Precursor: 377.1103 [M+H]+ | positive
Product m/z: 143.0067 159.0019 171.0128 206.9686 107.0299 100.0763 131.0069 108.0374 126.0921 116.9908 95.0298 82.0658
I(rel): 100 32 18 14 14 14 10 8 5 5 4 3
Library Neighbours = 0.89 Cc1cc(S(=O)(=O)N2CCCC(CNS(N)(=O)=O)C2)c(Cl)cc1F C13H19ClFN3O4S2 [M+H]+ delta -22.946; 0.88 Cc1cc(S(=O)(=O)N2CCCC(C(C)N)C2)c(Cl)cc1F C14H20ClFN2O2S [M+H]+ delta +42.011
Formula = C16H22ClFN2O3S
Smiles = Cc1cc(S(=O)(=O)N2CCCC2CN2CCOCC2)c(Cl)cc1F
Name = 4-{[1-(2-chloro-4-fluoro-5-methylbenzenesulfonyl)pyrrolidin-2-yl]methyl}morpholine
Instrument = Bruker timsTOF Pro 2
Collision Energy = 60 eV
Ccs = 178.3
